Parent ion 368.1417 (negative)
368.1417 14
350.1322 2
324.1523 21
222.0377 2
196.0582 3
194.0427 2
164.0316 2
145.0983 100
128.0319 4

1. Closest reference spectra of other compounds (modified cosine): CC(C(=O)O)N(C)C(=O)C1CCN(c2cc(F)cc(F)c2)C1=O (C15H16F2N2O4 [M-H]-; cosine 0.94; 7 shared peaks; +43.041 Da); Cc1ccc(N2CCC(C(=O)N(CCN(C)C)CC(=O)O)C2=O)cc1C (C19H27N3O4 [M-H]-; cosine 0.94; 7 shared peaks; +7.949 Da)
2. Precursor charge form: [M-H]-
3. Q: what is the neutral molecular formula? C17H21F2N3O4
4. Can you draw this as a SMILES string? CN(C)CCN(CC(=O)O)C(=O)C1CCN(c2ccc(F)c(F)c2)C1=O
5. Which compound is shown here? 2-{1-[1-(3,4-difluorophenyl)-2-oxopyrrolidin-3-yl]-N-[2-(dimethylamino)ethyl]formamido}acetic acid
6. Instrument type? Bruker timsTOF Pro 2
7. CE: stepped 20/40/60 eV
8. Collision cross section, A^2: 203.0
